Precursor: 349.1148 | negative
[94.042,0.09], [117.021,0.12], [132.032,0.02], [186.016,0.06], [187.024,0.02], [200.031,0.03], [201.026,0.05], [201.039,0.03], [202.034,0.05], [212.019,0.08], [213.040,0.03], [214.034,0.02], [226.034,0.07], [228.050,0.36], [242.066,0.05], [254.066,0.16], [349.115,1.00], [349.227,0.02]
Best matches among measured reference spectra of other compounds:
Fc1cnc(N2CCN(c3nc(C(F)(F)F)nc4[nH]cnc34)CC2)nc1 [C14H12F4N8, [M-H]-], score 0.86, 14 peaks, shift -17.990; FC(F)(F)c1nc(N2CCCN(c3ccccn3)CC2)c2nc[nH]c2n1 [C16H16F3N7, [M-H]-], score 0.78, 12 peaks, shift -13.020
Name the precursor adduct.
[M-H]-
Monoisotopic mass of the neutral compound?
350.1215
Give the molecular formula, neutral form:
C14H13F3N8
What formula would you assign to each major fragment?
254.066 C10H7F3N5-; 228.050 C8H5F3N5-; 117.021 C5HN4-
Anyone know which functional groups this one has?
piperazine; imidazole; pyrimidine; trifluoromethyl
Give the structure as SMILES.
n1c(C(F)(F)F)nc2[nH]cnc2c1N1CCN(c2cccnn2)CC1
Identify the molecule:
6-[4-(pyridazin-3-yl)piperazin-1-yl]-2-(trifluoromethyl)-9H-purine
MS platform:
Bruker timsTOF Pro 2
Which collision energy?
20/40/60 eV combined
Collision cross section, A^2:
177.7
